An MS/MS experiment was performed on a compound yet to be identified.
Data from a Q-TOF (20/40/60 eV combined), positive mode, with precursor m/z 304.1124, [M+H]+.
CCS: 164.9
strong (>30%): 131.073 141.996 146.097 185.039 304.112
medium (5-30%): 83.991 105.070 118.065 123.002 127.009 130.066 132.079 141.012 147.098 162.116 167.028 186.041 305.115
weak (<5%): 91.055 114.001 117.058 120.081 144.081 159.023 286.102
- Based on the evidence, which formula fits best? C15H17N3O2S
- Propose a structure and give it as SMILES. CN1CCN(C(=O)c2csc(CO)n2)Cc2ccccc21
- Compound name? [4-(1-methyl-2,3,4,5-tetrahydro-1H-1,4-benzodiazepine-4-carbonyl)-1,3-thiazol-2-yl]methanol
